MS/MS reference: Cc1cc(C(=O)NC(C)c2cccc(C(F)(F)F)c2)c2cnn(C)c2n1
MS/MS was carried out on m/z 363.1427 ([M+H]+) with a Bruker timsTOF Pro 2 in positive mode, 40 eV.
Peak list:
105.0455 (0.31) / 119.0610 (0.04) / 133.0457 (0.04) / 146.0724 (0.16) / 147.0560 (0.03) / 148.0882 (0.20) /
153.0523 (0.06) / 163.0992 (0.03) / 173.0580 (0.07) / 174.0671 (0.28) / 176.0819 (0.02) / 191.0934 (1.00) /
363.1433 (0.18)
Collision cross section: 187.7
